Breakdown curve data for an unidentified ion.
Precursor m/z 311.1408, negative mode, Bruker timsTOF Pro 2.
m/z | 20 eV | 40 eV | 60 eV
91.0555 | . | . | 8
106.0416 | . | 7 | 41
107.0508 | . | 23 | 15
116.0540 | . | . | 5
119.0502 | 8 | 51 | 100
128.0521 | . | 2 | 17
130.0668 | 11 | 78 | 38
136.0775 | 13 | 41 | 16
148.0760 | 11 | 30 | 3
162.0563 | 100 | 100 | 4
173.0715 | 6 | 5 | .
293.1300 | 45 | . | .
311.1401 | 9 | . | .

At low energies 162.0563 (C9H8NO2-) dominates the spectrum; 119.0502 (C8H7O-) does so at high energies.
ADDUCT	[M-H]-
FORMULA	C18H20N2O3
SMILES	O=C(NCCc1cccc(O)c1)NC1c2ccccc2CC1O
